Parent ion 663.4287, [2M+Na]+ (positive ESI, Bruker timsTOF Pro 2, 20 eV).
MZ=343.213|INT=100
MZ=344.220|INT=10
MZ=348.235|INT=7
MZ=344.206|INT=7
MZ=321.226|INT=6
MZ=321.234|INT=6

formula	C17H28N4O2
